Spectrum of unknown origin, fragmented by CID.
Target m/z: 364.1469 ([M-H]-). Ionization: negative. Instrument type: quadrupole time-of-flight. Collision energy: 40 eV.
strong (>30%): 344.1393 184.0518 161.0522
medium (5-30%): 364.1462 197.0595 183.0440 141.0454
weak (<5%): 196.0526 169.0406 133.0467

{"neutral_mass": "365.1540", "precursor_ion": "C21H19FN3O2-", "fragments": "344.1393 C21H18N3O2-, 184.0518 C10H6N3O-, 161.0522 C9H6FN2-", "neutral_losses": "FH (hydrogen fluoride) to 344.1393", "formula": "C21H20FN3O2", "rdbe": "13", "groups": "amide; benzene ring; pyrazole; aryl fluoride", "smiles": "O=C(NCC1CCOC1c1ccccc1)c1c[nH]nc1-c1ccccc1F"}
